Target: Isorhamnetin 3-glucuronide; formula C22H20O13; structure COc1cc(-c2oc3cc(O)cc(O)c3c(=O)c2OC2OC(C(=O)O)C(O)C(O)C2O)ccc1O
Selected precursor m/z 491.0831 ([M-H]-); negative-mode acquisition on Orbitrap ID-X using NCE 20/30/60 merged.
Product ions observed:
30-100%	315.0491, 300.0254
5-30%	271.0234, 113.0242
